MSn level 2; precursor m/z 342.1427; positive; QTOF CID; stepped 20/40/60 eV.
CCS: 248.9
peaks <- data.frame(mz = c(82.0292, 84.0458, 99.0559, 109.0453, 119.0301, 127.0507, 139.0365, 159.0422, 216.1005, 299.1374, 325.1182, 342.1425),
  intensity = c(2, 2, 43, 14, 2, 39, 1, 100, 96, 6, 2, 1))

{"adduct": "[M+H]+", "fragments": "216.1005 C11H13F3N+, 159.0422 C8H6F3+, 99.0559 C4H7N2O+", "formula": "C16H18F3N3O2", "groups": "amide; urea; benzene ring; trifluoromethyl", "smiles": "NC(=O)NC1(C(=O)N(Cc2ccc(C(F)(F)F)cc2)C2CC2)CC1", "name": "1-(carbamoylamino)-N-cyclopropyl-N-{[4-(trifluoromethyl)phenyl]methyl}cyclopropane-1-carboxamide"}
